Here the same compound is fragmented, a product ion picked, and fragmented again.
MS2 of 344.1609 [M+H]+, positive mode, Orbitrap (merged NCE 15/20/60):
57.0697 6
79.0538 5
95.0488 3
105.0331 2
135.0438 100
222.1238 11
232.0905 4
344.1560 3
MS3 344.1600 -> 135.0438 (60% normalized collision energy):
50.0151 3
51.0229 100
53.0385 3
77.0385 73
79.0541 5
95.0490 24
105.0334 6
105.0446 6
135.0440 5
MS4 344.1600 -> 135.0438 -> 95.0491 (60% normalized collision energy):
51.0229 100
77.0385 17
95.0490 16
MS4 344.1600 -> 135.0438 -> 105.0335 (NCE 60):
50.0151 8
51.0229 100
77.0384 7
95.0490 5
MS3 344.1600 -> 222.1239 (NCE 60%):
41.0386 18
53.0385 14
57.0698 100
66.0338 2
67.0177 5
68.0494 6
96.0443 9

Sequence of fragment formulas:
C18H22N3O4+ -(C10H15N3O2)-> C8H7O2+ -(C2O)-> C6H7O+
C18H22N3O4+ -(C10H15N3O2)-> C8H7O2+ -(CH2O)-> C7H5O+
C18H22N3O4+ -(C7H6O2)-> C11H16N3O2+
Question: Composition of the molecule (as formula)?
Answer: C18H21N3O4
Question: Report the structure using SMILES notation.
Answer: CC(C)(C)c1noc(C2CC(=O)N(Cc3ccc4c(c3)OCO4)C2)n1
